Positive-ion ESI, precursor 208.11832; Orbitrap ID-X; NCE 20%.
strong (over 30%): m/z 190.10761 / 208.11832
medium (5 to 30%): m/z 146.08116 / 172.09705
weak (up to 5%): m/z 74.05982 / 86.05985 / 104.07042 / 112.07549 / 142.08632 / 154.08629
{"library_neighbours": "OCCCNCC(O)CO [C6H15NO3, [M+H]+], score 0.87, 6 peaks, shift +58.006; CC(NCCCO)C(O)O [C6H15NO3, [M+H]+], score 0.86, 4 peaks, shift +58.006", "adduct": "[M+H]+", "formula": "C8H17NO5", "precursor_ion": "C8H18NO5+", "fragments": "190.10761 C8H16NO4+; 172.09705 C8H14NO3+; 146.08116 C6H12NO3+", "class": "Organoheterocyclic compounds > Piperidines", "np_class": "Alkaloids; Ornithine alkaloids; Pyrrolidine alkaloids", "groups": "alcohol, tertiary amine, piperidine", "smiles": "OCCN1CC(O)C(O)C(O)C1CO", "name": "Miglitol"}
